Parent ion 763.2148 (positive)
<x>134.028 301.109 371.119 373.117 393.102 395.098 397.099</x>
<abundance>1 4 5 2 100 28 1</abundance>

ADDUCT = [2M+Na]+
FORMULA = C17H23ClN2O3S
RDBE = 7
NAME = 2-{2-[2-(4-chlorophenyl)azepan-1-yl]-2-oxoethyl}-1lambda6,2-thiazolidine-1,1-dione
SMILES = O=C(CN1CCCS1(=O)=O)N1CCCCCC1c1ccc(Cl)cc1
INSTRUMENT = Bruker timsTOF Pro 2
COLLISION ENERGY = 60 eV
CCS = 254.0
